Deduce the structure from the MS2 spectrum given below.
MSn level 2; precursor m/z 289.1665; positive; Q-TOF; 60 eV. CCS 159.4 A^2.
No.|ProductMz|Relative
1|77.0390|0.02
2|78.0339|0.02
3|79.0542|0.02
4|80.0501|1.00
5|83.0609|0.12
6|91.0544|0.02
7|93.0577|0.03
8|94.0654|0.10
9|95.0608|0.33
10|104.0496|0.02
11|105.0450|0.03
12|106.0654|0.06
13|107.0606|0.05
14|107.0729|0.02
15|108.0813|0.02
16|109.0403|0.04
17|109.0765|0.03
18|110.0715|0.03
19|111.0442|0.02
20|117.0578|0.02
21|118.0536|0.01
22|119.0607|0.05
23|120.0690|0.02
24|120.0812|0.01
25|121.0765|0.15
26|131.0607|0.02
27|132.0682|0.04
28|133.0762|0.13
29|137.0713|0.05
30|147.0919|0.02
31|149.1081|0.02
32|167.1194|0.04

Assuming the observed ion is [M+H]+, M is 289.1665 - 1.0073 = 288.1592 Da.
15 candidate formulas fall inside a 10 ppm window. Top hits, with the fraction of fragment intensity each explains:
C8H20N10S -0.3 ppm, 91%
C12H21FN4O3 -1.9 ppm, 88%
C15H20N4O2 +2.1 ppm, 98%
C13H25N2O3P -3.7 ppm, 87%
C8H17FN10O +7.4 ppm, 97%
The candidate C15H20N4O2 wins on explained fragment intensity; error +2.1 ppm, RDBE 8.
My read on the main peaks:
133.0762 C8H9N2+, loss of C7H12N2O2
121.0765 C7H9N2+, loss of C8H12N2O2
95.0608 C5H7N2+, loss of C10H14N2O2
83.0609 C4H7N2+, loss of C11H14N2O2
80.0501 C5H6N+, loss of C10H15N3O2
These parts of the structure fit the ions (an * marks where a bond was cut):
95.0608 *NCc1ccc[nH]1
83.0609 *c1ccnn1C
80.0501 *Cc1ccc[nH]1
Spectrum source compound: Cn1nccc1C1OCCCC1C(=O)NCc1ccc[nH]1, C15H20N4O2.
